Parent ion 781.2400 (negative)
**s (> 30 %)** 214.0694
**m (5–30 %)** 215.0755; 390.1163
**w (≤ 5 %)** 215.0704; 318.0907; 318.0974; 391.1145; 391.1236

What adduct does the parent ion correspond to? [2M-H]-
Elemental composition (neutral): C20H19F2NO5
Annotated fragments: 390.1163 C20H18F2NO5-
Molecular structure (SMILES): O=C(O)CCN(Cc1cccc(F)c1F)C(=O)Cc1ccc2c(c1)OCCO2
Instrument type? Bruker timsTOF Pro 2
Collision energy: 40 eV
Collision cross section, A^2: 261.7
